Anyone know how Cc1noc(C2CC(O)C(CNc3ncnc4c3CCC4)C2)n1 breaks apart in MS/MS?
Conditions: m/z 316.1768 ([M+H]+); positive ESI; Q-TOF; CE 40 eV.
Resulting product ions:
77.0396	5	C6H5+
79.0552	11	C6H7+
83.0252	7	C3H3N2O+
94.0660	5	C6H8N+
107.0498	13
107.0613	3	C6H7N2+
109.0765	4	C6H9N2+
119.0609	6	C7H7N2+
121.0767	13	C7H9N2+
136.0877	68	C7H10N3+
148.0878	100	C8H10N3+
162.0671	29	C8H8N3O+
163.0877	6	C9H11N2O+
214.1346	13	C13H16N3+
232.1456	5	C13H18N3O+
259.1559	5
260.1401	4
275.1514	3
298.1675	8	C16H20N5O+
316.1777	15	C16H22N5O2+
Ion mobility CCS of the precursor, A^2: 182.7
